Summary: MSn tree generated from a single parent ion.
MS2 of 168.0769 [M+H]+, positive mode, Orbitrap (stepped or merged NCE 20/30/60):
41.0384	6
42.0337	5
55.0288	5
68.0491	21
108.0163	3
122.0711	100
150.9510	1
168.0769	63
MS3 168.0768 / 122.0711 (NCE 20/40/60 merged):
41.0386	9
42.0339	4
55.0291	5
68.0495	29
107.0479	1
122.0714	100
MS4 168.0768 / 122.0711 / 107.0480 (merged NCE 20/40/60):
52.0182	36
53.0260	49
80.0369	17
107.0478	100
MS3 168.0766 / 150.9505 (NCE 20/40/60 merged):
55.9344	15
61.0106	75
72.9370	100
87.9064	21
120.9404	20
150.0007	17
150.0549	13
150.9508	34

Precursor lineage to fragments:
C7H10N3O2+, minus CH2O2 gives C6H8N3+, minus CH3 gives C5H5N3+
Anyone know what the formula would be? C7H9N3O2. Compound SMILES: O=C(O)C1CCCn2ncnc21.
